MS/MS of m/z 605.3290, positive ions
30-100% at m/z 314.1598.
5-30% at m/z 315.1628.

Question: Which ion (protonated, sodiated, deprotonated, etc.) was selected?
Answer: [2M+Na]+
Question: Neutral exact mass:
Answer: 291.1695
Question: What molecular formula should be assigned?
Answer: C14H21N5O2
Question: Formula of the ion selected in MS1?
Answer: C28H42N10NaO4+
Question: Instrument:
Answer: Bruker timsTOF Pro 2
Question: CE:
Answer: 40 eV
Question: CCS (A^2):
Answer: 239.0
